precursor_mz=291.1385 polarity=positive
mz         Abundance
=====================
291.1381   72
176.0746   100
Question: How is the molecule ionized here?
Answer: [M+H]+
Question: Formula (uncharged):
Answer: C12H22N2O4S
Question: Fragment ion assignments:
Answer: 176.0746 C7H14NO2S+
Question: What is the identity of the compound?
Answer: 7-methyl-4-[2-(morpholin-4-yl)-2-oxoethyl]-1lambda6,4-thiazepane-1,1-dione
Question: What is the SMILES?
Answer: CC1CCN(CC(=O)N2CCOCC2)CCS1(=O)=O
Question: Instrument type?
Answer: Bruker timsTOF Pro 2
Question: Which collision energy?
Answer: 20 eV
